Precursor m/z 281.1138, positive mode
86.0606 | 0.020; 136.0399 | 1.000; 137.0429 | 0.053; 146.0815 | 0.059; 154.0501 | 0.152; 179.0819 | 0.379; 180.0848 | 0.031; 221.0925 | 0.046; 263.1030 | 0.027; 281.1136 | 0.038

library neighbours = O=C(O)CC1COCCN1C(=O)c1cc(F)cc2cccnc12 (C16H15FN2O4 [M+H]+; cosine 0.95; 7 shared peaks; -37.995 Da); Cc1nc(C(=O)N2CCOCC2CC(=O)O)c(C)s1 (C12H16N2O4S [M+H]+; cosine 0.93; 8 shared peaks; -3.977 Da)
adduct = [M+H]+
candidate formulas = C13H16N2O5 (+2.1 ppm), C11H18F2N2O2S (+2.9 ppm), C12H21ClO5 (-4.4 ppm), C8H17ClF4N4 (-4.5 ppm), C11H21FN2OS2 (-5.0 ppm); 26 CHNOPSFCl formulas within 10 ppm
formula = C13H16N2O5
fragments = 221.0925 C11H13N2O3+, 179.0819 C9H11N2O2+, 154.0501 C7H8NO3+, 146.0815 C6H12NO3+, 136.0399 C7H6NO2+
smiles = Cc1ccc(C(=O)N2CCOCC2CC(=O)O)c(=O)[nH]1
instrument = Bruker timsTOF Pro 2
collision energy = 20 eV
ccs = 160.2
